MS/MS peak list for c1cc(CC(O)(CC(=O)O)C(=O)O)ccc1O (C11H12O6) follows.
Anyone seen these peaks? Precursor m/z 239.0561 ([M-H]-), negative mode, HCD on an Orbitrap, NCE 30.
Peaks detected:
mz           RA
87.0080      5.2
107.0496     43.0
121.0289     3.8
133.0651     20.6
135.0444     3.5
149.0600     46.1
177.0547     60.8
179.0340     100.0
195.0654     7.9
221.0452     2.1
239.0551     28.9
